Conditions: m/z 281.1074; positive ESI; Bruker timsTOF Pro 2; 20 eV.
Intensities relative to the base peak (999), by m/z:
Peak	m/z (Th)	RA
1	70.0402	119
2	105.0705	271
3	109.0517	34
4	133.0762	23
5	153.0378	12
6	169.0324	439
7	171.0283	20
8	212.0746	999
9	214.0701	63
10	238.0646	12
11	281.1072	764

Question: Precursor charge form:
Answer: [M+H]+
Question: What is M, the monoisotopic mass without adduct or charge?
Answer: 280.0994
Question: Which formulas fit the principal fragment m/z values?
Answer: 212.0746 C10H14NO2S+, 169.0324 C8H9O2S+, 109.0517 C4H5N4+, 105.0705 C8H9+, 70.0402 C2H4N3+
Question: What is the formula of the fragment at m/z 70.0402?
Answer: C2H4N3+
Question: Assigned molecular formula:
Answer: C12H16N4O2S
Question: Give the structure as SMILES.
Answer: Cc1ccc(S(=O)(=O)NCCn2cncn2)cc1C
Question: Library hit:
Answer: 3,4-dimethyl-N-[2-(1H-1,2,4-triazol-1-yl)ethyl]benzene-1-sulfonamide
